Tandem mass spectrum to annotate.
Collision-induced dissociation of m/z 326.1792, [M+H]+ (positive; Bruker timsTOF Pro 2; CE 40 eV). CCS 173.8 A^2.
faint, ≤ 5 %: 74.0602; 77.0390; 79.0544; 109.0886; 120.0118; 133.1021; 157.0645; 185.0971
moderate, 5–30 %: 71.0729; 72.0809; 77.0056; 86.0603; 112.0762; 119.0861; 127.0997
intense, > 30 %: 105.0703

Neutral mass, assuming [M+H]+: 326.1792 - 1.0073 = 325.1719 Da.
Elemental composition C17H27NO3S (+2.3 ppm, RDBE 5), picked from 25 formulas within 10 ppm.
Peak-by-peak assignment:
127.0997 C7H13NO+, loss of C10H15O2S
119.0861 C9H11+, loss of C8H17NO3S
86.0603 C4H8NO+, loss of C13H20O2S
77.0056 C2H5OS+, loss of C15H23NO2
74.0602 C3H8NO+, loss of C14H20O2S
72.0809 C4H10N+, loss of C13H18O3S
71.0729 C4H9N+, loss of C13H19O3S
Substructure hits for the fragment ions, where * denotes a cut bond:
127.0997 *C(C)C(=O)NCC(*)(C)C
86.0603 *CNC(=O)C(*)C
74.0602 *NC(=O)C(*)C
72.0809 *NCC(*)(C)C
Answer: C17H27NO3S, Cc1ccccc1C(C)(C)CNC(=O)C(C)S(=O)(=O)C(C)C
